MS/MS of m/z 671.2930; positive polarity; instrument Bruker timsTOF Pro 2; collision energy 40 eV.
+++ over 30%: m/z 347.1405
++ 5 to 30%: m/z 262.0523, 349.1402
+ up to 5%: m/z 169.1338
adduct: [2M+Na]+
formula: C16H24N2O3S
smiles: C=C(C)CN(C)C(=O)NC(C)CS(=O)(=O)c1ccc(C)cc1
